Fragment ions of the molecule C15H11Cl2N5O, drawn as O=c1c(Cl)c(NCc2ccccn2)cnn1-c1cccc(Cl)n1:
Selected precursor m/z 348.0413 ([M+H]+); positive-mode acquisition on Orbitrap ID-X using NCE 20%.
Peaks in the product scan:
131.0604;0.031 / 155.0006;0.131 / 194.0480;0.049 / 218.0481;0.025 / 245.0589;0.021 / 276.0883;0.320 / 312.0649;0.268 / 348.0411;1.000
